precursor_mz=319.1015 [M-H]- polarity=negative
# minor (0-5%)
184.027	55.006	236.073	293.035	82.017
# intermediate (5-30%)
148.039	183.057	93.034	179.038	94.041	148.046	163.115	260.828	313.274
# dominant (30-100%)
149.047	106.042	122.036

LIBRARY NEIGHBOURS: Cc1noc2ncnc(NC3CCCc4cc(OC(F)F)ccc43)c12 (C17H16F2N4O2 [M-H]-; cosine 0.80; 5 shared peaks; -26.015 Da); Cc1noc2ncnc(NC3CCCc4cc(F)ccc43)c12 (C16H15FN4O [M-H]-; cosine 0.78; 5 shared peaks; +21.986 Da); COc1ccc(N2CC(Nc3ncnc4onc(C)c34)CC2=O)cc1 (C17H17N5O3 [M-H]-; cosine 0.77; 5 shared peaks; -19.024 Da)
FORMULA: C15H14F2N4O2
FRAGMENTS: 149.047 C6H5N4O-; 122.036 C5H4N3O-; 94.041 C4H4N3-; 93.034 C6H5O-
RDBE: 10
GROUPS: benzene ring, pyrimidine
SMILES: Cc1noc2ncnc(NC(C)c3ccccc3OC(F)F)c12
INSTRUMENT: Bruker timsTOF Pro 2
COLLISION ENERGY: 40 eV
CCS: 167.0
